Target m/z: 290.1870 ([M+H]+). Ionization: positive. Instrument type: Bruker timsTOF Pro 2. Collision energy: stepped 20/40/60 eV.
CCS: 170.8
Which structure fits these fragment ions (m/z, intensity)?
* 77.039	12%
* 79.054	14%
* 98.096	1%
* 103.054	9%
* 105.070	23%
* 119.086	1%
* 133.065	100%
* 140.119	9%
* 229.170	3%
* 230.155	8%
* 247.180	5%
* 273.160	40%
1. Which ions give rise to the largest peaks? 273.160 C16H21N2O2+, 133.065 C9H9O+, 105.070 C8H9+, 79.054 C6H7+, 77.039 C6H5+
2. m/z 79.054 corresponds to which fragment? C6H7+
3. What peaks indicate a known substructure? 77.039 = phenyl
4. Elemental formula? C16H23N3O2
5. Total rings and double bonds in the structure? 7
6. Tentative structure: CCc1ccc(C(=O)N2CCCCC2CNC(N)=O)cc1
